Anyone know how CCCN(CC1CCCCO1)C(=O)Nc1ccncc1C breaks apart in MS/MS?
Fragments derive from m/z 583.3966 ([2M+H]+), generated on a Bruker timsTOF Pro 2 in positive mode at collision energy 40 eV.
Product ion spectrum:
292.2020 : 100 | 158.1545 : 14 | 135.0555 : 10 | 184.1339 : 6.
CCS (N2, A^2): 264.5
